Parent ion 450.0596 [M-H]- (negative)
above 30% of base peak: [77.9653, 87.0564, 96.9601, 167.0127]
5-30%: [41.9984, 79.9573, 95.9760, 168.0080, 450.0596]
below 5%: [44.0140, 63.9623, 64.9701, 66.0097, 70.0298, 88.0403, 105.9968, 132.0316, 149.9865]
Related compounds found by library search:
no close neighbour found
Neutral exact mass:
451.0677
Which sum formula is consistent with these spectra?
C13H18ClN7O7S
Class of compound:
Nucleosides, nucleotides, and analogues > Purine nucleosides
Structure, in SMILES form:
CC(N)C(=O)NS(=O)(=O)OCC1OC(n2cnc3c(N)nc(Cl)nc32)C(O)C1O
Name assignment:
Ascamycin
In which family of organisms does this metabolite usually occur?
Streptomycetaceae
Which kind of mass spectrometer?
Orbitrap ID-X, MSn scans merged into one pseudo-MS2
CE:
NCE 20/40/45/60 merged
